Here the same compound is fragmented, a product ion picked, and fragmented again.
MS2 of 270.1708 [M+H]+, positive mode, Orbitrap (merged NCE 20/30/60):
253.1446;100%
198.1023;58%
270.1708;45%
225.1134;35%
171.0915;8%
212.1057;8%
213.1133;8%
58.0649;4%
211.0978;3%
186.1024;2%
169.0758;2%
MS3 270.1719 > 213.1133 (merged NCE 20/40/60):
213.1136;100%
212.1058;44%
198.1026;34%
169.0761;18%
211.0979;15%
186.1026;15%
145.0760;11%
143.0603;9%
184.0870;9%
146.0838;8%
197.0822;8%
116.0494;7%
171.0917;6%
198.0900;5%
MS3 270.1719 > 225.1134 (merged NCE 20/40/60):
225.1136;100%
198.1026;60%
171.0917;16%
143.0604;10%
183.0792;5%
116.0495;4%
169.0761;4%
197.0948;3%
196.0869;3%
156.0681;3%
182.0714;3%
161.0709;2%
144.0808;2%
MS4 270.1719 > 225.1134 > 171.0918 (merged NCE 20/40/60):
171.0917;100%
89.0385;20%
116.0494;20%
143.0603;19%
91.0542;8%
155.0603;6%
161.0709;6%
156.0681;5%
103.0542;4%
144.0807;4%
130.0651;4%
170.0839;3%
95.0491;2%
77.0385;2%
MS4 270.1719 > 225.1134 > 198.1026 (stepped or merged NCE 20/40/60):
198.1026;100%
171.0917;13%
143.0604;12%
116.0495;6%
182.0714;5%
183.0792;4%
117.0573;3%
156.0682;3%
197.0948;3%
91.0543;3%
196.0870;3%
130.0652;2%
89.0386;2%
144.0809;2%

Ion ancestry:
C15H20N5+ -(C3H7N)-> C12H13N4+
C15H20N5+ -(C2H7N)-> C13H13N4+ -(C2H2N2)-> C11H11N2+
C15H20N5+ -(C2H7N)-> C13H13N4+ -(CHN)-> C12H12N3+
Formula: C15H19N5
Smiles: Cc1ccc2nc(NCCCN)c3ncc(C)n3c2c1
